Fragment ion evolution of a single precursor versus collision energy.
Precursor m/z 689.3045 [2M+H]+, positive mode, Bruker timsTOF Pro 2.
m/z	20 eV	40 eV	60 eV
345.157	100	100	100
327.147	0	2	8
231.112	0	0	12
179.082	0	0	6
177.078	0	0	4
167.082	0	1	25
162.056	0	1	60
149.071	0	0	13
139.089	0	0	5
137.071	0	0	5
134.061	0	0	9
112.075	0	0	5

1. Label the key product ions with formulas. 231.112 C13H15N2O2+; 167.082 C8H11N2O2+; 162.056 C9H8NO2+; 149.071 C8H9N2O+
2. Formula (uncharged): C17H20N4O4
3. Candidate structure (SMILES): Cn1cc(OC2COCC2NC(=O)c2cc(C3CC3)[nH]c(=O)c2)cn1
